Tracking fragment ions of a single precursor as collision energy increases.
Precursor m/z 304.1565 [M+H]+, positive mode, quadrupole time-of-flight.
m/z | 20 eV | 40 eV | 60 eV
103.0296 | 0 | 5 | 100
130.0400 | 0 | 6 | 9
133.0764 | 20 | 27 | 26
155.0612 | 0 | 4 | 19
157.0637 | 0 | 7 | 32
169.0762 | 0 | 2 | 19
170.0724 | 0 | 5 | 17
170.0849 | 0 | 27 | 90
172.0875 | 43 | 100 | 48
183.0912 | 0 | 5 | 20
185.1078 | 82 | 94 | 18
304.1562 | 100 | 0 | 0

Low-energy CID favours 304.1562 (C18H18N5+), whereas high-energy CID favours 103.0296 (C6H3N2+).
FRAGMENTS: 185.1078 C12H13N2+; 183.0912 C12H11N2+; 172.0875 C10H10N3+; 170.0849 C11H10N2+; 170.0724 C10H8N3+; 169.0762 C11H9N2+; 157.0637 C9H7N3+; 155.0612 C10H7N2+
FORMULA: C18H17N5
SMILES: c1cc(N2CCCC2c2nc3cc(C)ccc3[nH]2)ncc1C#N
